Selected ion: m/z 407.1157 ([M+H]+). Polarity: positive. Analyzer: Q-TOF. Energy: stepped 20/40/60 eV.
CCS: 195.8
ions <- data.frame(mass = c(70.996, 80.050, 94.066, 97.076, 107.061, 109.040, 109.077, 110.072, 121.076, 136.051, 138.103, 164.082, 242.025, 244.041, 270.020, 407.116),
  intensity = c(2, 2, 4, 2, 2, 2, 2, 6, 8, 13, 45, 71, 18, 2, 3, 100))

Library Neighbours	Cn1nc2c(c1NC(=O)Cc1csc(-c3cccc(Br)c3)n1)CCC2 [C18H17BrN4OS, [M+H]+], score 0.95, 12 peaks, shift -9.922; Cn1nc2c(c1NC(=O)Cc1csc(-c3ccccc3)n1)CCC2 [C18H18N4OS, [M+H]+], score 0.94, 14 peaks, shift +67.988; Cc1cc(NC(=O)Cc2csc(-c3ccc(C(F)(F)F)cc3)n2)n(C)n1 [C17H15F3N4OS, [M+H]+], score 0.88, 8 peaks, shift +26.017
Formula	C19H17F3N4OS
Fragments	242.025 C11H7F3NS+, 164.082 C8H10N3O+, 138.103 C7H12N3+
Smiles	Cn1nc2c(c1NC(=O)Cc1csc(-c3ccc(C(F)(F)F)cc3)n1)CCC2
